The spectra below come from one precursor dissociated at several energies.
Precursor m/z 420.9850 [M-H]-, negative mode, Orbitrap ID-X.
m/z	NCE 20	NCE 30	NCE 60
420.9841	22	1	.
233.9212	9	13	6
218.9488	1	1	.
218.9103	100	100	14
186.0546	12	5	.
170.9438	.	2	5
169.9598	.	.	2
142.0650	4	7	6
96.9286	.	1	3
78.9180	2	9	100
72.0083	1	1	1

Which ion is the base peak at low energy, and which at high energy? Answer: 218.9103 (C6H4BrO2S-) and 78.9180 (Br-), respectively.
1. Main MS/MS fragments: 218.9103 C6H4BrO2S-, 186.0546 C11H8NO2-, 78.9180 Br-
2. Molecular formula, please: C17H15BrN2O4S
3. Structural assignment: O=C(O)C(Cc1c[nH]c2ccccc12)NS(=O)(=O)c1ccc(Br)cc1
